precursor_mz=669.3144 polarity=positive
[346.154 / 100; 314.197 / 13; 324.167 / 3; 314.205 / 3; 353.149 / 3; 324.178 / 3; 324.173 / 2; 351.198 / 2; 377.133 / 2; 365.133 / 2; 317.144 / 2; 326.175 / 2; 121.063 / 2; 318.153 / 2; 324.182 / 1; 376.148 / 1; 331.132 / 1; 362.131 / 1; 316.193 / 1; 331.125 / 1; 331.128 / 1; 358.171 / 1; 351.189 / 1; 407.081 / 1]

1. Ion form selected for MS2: [2M+Na]+
2. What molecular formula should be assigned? C19H21N3O2
3. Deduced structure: c1(C(=O)N(CC)C2CCN(c3ccccc3)C2=O)ccc(C)nc1
4. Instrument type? Bruker timsTOF Pro 2
5. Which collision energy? 20 eV
6. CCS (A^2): 252.2
